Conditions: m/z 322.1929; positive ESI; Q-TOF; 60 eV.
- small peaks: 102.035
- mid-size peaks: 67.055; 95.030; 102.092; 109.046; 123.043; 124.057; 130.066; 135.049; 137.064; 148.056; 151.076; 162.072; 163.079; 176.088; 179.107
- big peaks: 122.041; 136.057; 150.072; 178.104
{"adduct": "[M+H]+", "neutral_mass": "321.1853", "precursor_ion": "C17H25FN3O2+", "fragments": "178.104 C11H13FN+, 150.072 C9H9FN+, 136.057 C8H7FN+, 124.057 C7H7FN+, 122.041 C7H5FN+", "diagnostic_ions": "109.046 = fluorobenzyl", "formula": "C17H24FN3O2", "rdbe": "7", "groups": "alcohol, aniline nitrogen, urea, benzene ring, piperidine, pyrrolidine, aryl fluoride", "smiles": "O=C(NC1CCCN(c2ccccc2F)C1)N1CCC(CO)C1"}
